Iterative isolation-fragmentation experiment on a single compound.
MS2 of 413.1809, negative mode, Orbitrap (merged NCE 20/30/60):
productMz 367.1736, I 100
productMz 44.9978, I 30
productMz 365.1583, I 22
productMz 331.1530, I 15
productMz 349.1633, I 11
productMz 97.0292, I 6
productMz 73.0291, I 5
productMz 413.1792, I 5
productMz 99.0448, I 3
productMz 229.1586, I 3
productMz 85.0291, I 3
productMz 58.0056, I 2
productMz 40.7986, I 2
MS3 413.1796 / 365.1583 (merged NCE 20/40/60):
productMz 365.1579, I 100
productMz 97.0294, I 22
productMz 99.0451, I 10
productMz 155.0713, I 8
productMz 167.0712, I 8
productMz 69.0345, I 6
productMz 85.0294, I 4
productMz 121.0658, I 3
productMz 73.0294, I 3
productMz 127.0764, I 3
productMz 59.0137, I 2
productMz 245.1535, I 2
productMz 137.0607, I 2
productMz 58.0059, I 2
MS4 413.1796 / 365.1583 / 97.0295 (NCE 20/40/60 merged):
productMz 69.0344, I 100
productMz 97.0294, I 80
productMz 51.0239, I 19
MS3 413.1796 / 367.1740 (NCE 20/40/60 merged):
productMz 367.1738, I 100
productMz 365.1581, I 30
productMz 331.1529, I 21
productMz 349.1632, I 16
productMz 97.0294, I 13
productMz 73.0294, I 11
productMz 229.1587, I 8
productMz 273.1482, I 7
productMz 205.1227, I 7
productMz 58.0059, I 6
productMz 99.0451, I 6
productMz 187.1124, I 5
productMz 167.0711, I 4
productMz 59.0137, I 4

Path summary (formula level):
C20H29O9-, minus CH4O2 gives C19H25O7-, minus C14H20O5 gives C5H5O2-
C20H29O9-, minus CH2O2 gives C19H27O7-
So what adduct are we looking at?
[M+HCOO]-
Anyone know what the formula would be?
C19H28O7
Title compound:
Longilactone, delta-4(18)-Isomer, 2alpha-alcoho
What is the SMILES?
C=C1CC(O)C(O)C2(C)C1C(O)C1OC(=O)C3C(C)C(O)C(O)C2C13C
